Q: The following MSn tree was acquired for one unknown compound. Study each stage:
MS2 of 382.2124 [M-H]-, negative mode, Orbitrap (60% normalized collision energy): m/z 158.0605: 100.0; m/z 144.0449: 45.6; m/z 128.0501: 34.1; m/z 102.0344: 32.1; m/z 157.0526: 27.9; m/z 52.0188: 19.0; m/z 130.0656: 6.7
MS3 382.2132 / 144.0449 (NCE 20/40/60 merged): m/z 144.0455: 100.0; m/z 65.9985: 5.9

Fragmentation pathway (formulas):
C22H28N3O3-, minus C13H22N2O2 gives C9H6NO-
Q: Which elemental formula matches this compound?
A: C22H29N3O3
Q: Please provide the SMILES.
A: O=C(Cn1ccc(=O)c2ccccc21)NCC1(N2CCOCC2)CCCCC1
